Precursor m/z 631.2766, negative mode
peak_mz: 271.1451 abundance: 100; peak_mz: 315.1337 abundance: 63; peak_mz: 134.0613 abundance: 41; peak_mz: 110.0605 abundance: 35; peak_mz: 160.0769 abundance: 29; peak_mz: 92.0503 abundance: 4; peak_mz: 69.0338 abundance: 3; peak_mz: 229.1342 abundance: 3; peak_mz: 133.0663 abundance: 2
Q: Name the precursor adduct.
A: [2M-H]-
Q: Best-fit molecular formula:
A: C17H20N2O4
Q: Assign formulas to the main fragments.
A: 315.1337 C17H19N2O4-, 271.1451 C16H19N2O2-, 160.0769 C10H10NO-, 134.0613 C8H8NO-, 110.0605 C6H8NO-
Q: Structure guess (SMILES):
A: Cc1cc(C(=O)O)cc(C(=O)NC(C)Cc2c(C)noc2C)c1
Q: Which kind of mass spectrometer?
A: Bruker timsTOF Pro 2
Q: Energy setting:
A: 60 eV
Q: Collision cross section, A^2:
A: 256.9
